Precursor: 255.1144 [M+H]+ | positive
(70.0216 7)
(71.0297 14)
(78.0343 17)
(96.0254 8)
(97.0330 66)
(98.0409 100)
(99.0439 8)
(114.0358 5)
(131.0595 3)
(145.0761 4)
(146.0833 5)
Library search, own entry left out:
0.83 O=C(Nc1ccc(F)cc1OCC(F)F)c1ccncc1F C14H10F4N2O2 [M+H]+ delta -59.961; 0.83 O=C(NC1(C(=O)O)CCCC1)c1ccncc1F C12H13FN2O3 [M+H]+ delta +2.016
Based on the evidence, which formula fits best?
C12H15FN2O3
Predicted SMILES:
c1(F)cnccc1C(=O)NC(C(=O)O)C(C)CC
Record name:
(2S,3S)-2-[(3-fluoropyridin-4-yl)formamido]-3-methylpentanoic acid
Instrument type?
Bruker timsTOF Pro 2
CE:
60 eV
CCS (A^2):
163.2
